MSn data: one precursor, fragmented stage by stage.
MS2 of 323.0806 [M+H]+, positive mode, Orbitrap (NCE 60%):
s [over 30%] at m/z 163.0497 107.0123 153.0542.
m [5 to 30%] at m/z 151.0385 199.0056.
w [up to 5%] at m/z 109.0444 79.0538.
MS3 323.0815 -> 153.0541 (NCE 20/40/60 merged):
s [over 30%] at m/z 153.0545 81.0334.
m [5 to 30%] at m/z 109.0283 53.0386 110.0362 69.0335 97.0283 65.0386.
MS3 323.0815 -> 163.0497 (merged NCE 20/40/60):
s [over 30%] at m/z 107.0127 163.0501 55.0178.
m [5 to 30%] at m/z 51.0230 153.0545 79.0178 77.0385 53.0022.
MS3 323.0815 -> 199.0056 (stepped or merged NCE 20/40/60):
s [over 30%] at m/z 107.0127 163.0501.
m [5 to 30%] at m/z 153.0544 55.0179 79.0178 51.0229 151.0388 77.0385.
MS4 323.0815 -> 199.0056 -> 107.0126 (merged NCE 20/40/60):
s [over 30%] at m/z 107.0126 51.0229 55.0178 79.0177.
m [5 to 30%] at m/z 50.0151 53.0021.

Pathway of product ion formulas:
C13H15N4O4S+ -(C5H8N4)-> C8H7O4S+ -(C2H4O2S)-> C6H3O2+
- Give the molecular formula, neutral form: C13H14N4O4S
- What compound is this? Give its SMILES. O=S(=O)(c1ccc2c(c1)OCCO2)N1CC(n2ccnn2)C1
